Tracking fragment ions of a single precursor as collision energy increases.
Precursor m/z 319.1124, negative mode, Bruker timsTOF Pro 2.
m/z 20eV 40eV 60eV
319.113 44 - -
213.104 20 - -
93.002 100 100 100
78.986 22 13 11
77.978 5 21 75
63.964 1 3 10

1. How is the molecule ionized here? [M-H]-
2. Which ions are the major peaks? 213.104 C13H13N2O-, 93.002 C2H5O2S-, 78.986 CH3O2S-, 77.978 CH2O2S-, 63.964 O2S-
3. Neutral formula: C16H20N2O3S
4. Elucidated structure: CN(Cc1cccc2ccccc12)C(=O)NCCS(C)(=O)=O
